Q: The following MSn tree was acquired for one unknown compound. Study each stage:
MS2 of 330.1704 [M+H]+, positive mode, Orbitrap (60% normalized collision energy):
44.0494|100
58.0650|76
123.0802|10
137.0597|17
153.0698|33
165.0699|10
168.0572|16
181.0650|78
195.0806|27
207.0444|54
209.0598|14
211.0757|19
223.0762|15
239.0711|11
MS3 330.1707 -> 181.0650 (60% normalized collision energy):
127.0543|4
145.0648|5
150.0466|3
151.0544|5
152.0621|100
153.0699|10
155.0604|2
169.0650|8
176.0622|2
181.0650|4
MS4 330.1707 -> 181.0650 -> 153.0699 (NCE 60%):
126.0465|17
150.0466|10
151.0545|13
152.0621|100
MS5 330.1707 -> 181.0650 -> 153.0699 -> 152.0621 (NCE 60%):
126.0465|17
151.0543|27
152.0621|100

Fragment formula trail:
C19H24NO4+ -(C6H15NO3)-> C13H9O+ -(CO)-> C12H9+ -(H)-> C12H8+
1. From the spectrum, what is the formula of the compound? C19H23NO4
2. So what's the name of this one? Sinomenine
3. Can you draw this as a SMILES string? COC1=CC2C3Cc4ccc(OC)c(O)c4C2(CCN3C)CC1=O
4. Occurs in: Sinomenium acutum, Stephania cephalantha
